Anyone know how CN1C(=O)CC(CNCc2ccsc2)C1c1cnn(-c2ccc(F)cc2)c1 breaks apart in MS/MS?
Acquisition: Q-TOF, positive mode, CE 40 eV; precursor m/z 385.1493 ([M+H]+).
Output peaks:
S (above 30% of base peak): 97.0114 | M (5-30%): 260.1193 [C14H15FN3O+] / 229.0766 [C13H10FN2O+] / 175.0669 [C10H8FN2+] | W (below 5%): 203.0996 / 201.0793 / 83.0510 [C5H7O+] / 80.0518
CCS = 214.5
